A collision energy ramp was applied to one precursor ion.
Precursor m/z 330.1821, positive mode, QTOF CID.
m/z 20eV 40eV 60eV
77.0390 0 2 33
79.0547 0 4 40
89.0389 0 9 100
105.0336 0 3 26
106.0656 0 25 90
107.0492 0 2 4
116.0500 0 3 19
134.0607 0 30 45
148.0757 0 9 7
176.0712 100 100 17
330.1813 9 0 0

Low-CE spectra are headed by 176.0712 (C10H10NO2+); high-CE spectra are headed by 89.0389 (C7H5+).
Q: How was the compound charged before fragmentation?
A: [M+H]+
Q: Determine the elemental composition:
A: C18H23N3O3
Q: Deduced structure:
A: C(NC(C)=O)c1ccc(C(=O)N(C)C2CCN(CC=C)C2=O)cc1
